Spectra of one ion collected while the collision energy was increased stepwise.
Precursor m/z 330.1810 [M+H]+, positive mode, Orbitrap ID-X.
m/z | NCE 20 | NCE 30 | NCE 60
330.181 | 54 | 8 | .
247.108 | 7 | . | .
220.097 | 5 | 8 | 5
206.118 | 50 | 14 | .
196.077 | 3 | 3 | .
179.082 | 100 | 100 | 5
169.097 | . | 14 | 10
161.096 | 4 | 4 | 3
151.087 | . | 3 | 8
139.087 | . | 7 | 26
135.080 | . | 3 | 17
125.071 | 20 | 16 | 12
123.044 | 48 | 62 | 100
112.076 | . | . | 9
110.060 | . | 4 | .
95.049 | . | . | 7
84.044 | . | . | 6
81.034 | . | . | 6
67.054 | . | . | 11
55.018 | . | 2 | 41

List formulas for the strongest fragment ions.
179.082 C9H11N2O2+, 139.087 C7H11N2O+, 135.080 C9H11O+, 125.071 C6H9N2O+, 67.054 C5H7+, 55.018 C3H3O+
Deduce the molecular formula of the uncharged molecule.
C18H23N3O3
Compound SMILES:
COc1cccc(CCNC(=O)Cn2cnc(C(C)C)cc2=O)c1
